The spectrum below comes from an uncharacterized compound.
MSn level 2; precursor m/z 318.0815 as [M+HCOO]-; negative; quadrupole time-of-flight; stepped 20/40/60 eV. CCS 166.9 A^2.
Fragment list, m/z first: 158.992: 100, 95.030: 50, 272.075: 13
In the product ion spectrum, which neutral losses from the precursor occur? CH2O2 (formic acid from the adduct) to 272.075. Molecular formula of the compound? C12H16FNO3S. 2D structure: CCCNC(=O)CCS(=O)(=O)c1ccc(F)cc1.
